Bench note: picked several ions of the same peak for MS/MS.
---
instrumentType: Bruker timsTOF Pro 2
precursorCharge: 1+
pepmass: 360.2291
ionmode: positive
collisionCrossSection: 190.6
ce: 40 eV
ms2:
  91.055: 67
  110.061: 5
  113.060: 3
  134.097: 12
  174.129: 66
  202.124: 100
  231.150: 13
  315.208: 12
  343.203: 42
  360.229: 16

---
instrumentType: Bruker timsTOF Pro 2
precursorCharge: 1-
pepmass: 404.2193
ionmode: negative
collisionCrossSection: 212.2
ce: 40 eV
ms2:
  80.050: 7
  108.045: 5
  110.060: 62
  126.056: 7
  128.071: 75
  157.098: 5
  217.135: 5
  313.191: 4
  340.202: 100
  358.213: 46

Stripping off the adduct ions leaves 359.2218 from 360.2291 as [M+H]+; 359.2211 from 404.2193 as [M+HCOO]-.
State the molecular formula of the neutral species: C20H29N3O3
Major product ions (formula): from the [M+HCOO]- precursor, 358.213 C20H28N3O3-; 340.202 C20H26N3O2-; 128.071 C6H10NO2-; 126.056 C6H8NO2-; 110.060 C6H8NO-
Identity: 1-benzyl-N-[(4-carbamoyloxan-4-yl)methyl]piperidine-3-carboxamide
Predicted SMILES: C1CCC(C(=O)NCC2(C(N)=O)CCOCC2)CN1Cc1ccccc1
